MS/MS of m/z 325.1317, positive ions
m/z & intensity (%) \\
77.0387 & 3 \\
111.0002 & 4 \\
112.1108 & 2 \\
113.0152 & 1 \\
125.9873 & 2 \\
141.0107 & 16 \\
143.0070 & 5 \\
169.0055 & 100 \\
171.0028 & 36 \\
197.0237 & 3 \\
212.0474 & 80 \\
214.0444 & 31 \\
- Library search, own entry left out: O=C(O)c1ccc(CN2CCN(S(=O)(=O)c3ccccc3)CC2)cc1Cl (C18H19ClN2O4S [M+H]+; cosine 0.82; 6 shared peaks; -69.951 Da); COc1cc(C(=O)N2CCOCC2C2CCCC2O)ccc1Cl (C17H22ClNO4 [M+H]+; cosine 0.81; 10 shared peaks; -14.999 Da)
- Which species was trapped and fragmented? [M+H]+
- Provide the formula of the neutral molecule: C16H21ClN2O3
- Annotated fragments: 212.0474 C10H11ClNO2+, 169.0055 C8H6ClO2+, 141.0107 C7H6ClO+
- Output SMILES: COc1cc(C(=O)N2CCNC(=O)C2CC(C)C)ccc1Cl
- Which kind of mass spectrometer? Bruker timsTOF Pro 2
- Collision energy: 40 eV
- Collision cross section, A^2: 180.4
